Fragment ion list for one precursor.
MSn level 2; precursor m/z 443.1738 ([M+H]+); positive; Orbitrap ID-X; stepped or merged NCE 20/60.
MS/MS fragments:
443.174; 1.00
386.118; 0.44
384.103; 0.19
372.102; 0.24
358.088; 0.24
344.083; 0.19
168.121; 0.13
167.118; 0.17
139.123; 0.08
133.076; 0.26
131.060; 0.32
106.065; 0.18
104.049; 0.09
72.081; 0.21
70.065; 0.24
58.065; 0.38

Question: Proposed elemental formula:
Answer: C25H23ClN6
Question: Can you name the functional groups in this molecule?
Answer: tertiary amine, aniline nitrogen, benzene ring, piperazine, imidazole, aryl chloride
Question: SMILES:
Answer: c1(N2CCN(C)CC2)ccc2nc(-c3ccc4nc(-c5ccc(Cl)cc5)[nH]c4c3)[nH]c2c1
